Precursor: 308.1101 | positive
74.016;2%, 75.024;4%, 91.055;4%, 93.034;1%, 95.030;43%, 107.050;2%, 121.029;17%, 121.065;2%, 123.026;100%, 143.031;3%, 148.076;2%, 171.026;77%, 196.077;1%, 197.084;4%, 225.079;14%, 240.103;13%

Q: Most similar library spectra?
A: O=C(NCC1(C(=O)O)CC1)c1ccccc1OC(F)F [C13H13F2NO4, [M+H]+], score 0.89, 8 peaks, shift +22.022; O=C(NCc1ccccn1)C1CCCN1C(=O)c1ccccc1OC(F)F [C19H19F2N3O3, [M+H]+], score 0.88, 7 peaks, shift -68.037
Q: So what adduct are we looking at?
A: [M+H]+
Q: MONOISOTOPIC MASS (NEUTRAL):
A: 307.1020
Q: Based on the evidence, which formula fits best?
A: C16H15F2NO3
Q: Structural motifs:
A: amide; methoxy; benzene ring
Q: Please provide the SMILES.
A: COc1ccc(C)cc1NC(=O)c1ccccc1OC(F)F
Q: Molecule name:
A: 2-(difluoromethoxy)-N-(2-methoxy-5-methylphenyl)benzamide
Q: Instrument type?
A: Bruker timsTOF Pro 2
Q: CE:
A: 40 eV
Q: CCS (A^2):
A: 162.9
